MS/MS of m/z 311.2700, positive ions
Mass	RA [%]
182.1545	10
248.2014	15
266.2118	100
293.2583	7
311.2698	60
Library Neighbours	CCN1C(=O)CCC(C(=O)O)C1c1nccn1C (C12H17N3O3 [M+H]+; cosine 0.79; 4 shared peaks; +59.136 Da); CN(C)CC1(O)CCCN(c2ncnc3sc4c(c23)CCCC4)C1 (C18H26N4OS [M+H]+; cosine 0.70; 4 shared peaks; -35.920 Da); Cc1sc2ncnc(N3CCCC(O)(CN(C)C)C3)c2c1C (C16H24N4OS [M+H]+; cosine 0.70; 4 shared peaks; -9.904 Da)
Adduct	[M+H]+
Neutral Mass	310.2620
Candidate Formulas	C18H34N2O2 (+2.2 ppm), C11H31FN8O (+7.2 ppm), C13H32F2N6 (-9.4 ppm)
Formula	C18H34N2O2
Fragments	293.2583 C18H33N2O+, 266.2118 C16H28NO2+, 248.2014 C16H26NO+, 182.1545 C11H20NO+
Smiles	C(=O)(CC1(O)CCCC1)N(CCN(C)C)CC1CCCCC1
Instrument	Bruker timsTOF Pro 2
Collision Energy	20 eV
Ccs	181.8
